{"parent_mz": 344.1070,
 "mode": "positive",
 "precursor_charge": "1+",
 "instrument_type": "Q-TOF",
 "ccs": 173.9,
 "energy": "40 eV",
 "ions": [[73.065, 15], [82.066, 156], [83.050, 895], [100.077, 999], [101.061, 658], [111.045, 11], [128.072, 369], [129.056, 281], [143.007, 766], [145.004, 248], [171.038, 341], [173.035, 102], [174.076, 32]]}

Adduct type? [M+H]+
Neutral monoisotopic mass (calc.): 343.0987
Candidate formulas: C13H20ClF2NO5 (-0.2 ppm), C16H19ClFNO4 (+3.1 ppm), C12H15F2N7OS (-8.6 ppm); 77 CHNOPSFCl formulas within 10 ppm
Predicted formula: C16H19ClFNO4
Key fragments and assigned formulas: 101.061 C5H9O2+, 100.077 C5H10NO+, 83.050 C5H7O+
How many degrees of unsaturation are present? 7
Structure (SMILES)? c1(Cl)cccc(C(C)(C)NC(=O)C2CC(C)C(C(=O)O)O2)c1F
